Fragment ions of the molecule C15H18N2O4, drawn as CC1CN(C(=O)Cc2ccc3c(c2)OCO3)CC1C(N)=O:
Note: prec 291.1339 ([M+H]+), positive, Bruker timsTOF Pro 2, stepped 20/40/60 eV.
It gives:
77.040 13 C6H5+
79.055 4 C6H7+
83.050 5 C5H7O+
84.082 12 C5H10N+
100.077 4 C5H10NO+
105.034 7 C7H5O+
112.077 39 C6H10NO+
129.103 52 C6H13N2O+
135.045 100 C8H7O2+
149.061 8 C9H9O2+
274.108 5 C15H16NO4+
291.135 77 C15H19N2O4+
CCS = 168.0
